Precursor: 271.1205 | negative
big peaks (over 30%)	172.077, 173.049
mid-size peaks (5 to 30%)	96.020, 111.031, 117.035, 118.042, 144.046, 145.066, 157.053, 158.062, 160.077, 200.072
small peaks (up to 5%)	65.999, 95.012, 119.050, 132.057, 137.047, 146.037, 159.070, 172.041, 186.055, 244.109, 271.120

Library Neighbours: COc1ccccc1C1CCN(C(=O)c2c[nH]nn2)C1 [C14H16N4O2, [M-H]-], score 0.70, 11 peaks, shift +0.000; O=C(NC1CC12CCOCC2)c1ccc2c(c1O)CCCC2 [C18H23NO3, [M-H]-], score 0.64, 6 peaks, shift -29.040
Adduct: [M-H]-
Neutral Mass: 272.1273
Formula: C14H16N4O2
Fragments: 172.077 C11H10NO-, 145.066 C10H9O-, 117.035 C8H5O-
Groups: amide, methoxy, benzene ring, pyrrolidine
Smiles: COc1ccc(C2CCN(C(=O)c3cn[nH]n3)C2)cc1
Instrument: Bruker timsTOF Pro 2
Collision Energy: 40 eV
Ccs: 173.5
